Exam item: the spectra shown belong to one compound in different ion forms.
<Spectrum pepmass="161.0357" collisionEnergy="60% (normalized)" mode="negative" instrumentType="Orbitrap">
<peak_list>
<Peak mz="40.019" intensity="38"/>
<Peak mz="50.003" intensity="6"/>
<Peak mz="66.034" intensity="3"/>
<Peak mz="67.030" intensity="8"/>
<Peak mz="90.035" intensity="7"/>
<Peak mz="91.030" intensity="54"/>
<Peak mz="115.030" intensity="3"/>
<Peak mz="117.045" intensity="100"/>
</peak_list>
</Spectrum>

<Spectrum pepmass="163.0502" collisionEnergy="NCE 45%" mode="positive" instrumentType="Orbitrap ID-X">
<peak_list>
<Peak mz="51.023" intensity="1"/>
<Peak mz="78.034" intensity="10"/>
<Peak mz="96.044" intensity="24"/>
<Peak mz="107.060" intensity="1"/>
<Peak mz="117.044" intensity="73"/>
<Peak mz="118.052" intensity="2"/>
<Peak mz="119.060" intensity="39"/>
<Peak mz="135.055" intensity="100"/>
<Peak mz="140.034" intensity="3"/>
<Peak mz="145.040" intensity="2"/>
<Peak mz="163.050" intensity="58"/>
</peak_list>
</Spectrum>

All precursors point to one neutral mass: 162.0430 from 161.0357 as [M-H]-; 162.0429 from 163.0502 as [M+H]+.
Formula	C8H6N2O2
Fragments	from the [M-H]- precursor, 117.045 C7H5N2-, 115.030 C7H3N2-
Smiles	c1cn2cc(C(=O)O)ccc2n1
Name	Imidazo[1,2-a]pyridine-6-carboxylic acid
